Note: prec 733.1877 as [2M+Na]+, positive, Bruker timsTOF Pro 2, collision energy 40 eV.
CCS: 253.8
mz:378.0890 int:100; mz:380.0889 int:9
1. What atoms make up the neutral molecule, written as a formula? C18H17N3O3S
